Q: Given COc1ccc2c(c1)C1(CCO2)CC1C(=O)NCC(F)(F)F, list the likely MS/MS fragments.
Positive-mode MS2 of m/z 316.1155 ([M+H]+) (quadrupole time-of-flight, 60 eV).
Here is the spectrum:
Strong [>30%]:
77.0396, 92.0263, 103.0553, 115.0553, 118.0420, 128.0627, 131.0502, 161.0607
